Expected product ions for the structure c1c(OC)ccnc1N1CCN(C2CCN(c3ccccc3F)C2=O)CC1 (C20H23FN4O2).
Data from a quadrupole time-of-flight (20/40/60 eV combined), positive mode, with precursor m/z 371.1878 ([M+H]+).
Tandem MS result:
[
371.189	100.0% <C20H24FN4O2+>
221.110	2.4% <C12H14FN2O+>
220.146	2.1%
177.103	18.5%
151.088	77.8%
149.072	2.3%
136.064	2.9%
124.058	8.9%
108.069	3.5%
108.045	9.1%
]
Ion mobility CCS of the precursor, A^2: 185.8
